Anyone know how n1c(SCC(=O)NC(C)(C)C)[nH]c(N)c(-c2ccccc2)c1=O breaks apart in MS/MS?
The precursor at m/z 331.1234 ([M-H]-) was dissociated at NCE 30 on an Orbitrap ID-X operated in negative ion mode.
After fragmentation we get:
> 30 %	232.0532 257.1390
5–30 %	72.9746 116.0497 140.9754 202.0607 218.0377 258.0322 331.1213
≤ 5 %	141.0448 184.0499 186.0661 201.0766
